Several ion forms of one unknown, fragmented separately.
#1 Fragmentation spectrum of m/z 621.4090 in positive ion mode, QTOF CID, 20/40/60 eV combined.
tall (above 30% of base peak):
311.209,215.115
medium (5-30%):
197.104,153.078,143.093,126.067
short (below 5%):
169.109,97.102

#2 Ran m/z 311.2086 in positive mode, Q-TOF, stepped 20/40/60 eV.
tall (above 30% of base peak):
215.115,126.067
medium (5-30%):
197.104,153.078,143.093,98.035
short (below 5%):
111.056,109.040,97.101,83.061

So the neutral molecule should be 310.2009 from 621.4090 as [2M+H]+, 310.2013 from 311.2086 as [M+H]+.
Give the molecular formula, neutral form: C15H26N4O3
Write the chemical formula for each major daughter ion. from the [M+H]+ precursor, 215.115 C8H15N4O3+, 197.104 C8H13N4O2+, 143.093 C5H11N4O+, 126.067 C5H8N3O+, 98.035 C3H4N3O+
Deduced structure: CC(OC1CCCCCC1)C(=O)NCCCc1nc(=O)[nH][nH]1
